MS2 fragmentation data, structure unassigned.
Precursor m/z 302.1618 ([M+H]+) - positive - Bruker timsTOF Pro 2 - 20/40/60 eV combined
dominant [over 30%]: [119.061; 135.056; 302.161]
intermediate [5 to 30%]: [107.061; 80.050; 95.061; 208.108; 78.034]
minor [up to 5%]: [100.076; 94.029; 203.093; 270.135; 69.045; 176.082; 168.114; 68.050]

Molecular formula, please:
C15H19N5O2
Functional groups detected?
amide, methoxy, pyrrolidine, imidazole, pyrimidine
Any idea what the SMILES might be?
COC1CC(c2ncc[nH]2)N(C(=O)c2cnc(C)nc2C)C1
